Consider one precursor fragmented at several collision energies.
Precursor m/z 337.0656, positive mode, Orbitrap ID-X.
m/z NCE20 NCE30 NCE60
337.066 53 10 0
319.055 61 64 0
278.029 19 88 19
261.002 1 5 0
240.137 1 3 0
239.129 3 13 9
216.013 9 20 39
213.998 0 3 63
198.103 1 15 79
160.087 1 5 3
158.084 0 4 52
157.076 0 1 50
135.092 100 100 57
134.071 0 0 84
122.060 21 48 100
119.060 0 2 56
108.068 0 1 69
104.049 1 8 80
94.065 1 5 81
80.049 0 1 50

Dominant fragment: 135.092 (C8H11N2+) at low energy, 122.060 (C7H8NO+) at high energy.
Adduct: [M+H]+
Formula: C14H17BrN4O
Smiles: Cc1nc(C)c(Br)c(N(C)CC(O)c2cccnc2)n1
